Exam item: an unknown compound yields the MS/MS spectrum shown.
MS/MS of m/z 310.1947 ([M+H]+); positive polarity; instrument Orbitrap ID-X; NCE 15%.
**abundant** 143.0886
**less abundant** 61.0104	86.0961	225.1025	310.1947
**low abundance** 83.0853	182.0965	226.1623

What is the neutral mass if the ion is [M+H]+? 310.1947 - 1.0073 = 309.1874 Da.
The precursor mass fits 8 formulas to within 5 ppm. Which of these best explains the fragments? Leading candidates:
C16H27N3OS -0.2 ppm, 82%
C13H25F2N3O3 +3.3 ppm, 7%
C13H28FN3O2S -3.9 ppm, 82%
C11H22F3N7 -4.7 ppm, 10%
C9H24FN9S +4.8 ppm, 82%
Fragment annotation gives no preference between C16H27N3OS and C9H24FN9S; C16H27N3OS is the formula (-0.2 ppm, RDBE 5).
Top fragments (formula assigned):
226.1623 C13H24NS+, loss of C3H4N2O
143.0886 C8H15S+, loss of C8H13N3O
86.0961 C5H12N+, loss of C11H16N2OS
61.0104 C2H5S+, loss of C14H23N3O
Bond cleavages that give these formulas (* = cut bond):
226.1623 *C1(NCCSC2CCCCC2)CCCC1
143.0886 *CCSC1CCCCC1
86.0961 *NC1(*)CCCC1
So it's Cc1nc(C2(NCCSC3CCCCC3)CCCC2)no1, which fits C16H27N3OS.
